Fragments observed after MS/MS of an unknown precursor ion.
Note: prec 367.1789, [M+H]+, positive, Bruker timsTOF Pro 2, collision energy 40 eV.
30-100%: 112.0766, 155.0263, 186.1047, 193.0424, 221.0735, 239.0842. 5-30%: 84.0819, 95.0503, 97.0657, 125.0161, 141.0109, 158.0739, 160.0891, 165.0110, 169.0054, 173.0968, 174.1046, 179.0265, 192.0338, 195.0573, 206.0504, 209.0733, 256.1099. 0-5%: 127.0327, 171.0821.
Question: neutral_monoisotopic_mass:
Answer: 366.1710
Question: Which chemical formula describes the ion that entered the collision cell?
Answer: C19H28ClN2O3+
Question: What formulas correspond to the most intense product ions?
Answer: 239.0842 C13H16ClO2+, 221.0735 C13H14ClO+, 193.0424 C11H10ClO+, 155.0263 C8H8ClO+, 112.0766 C6H10NO+
Question: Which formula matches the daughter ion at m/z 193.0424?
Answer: C11H10ClO+
Question: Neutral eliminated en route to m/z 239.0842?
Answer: C6H12N2O
Question: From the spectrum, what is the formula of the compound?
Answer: C19H27ClN2O3
Question: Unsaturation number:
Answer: 7
Question: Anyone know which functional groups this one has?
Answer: amide, methoxy, primary amine, benzene ring, aryl chloride
Question: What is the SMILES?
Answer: COc1ccc(Cl)cc1C1(CNC(=O)C2CCCC2N)CCOCC1
